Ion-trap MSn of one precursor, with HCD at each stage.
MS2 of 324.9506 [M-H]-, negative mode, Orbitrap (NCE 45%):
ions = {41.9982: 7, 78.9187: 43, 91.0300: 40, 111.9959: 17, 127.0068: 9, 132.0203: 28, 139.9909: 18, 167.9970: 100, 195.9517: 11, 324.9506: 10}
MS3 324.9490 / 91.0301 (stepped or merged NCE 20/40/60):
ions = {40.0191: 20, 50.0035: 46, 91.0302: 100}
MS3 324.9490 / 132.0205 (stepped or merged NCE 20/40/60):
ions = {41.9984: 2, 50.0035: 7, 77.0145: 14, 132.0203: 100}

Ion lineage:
C11H7BrClN4O-, minus C6H4BrClN2O gives C5H3N2-
C11H7BrClN4O-, minus C5H5BrClN gives C6H2N3O-
formula	C11H8BrClN4O
smiles	O=C(NNc1cccc(Cl)n1)c1cncc(Br)c1
name	5-bromo-N'-(6-chloro-2-pyridinyl)nicotinohydrazide
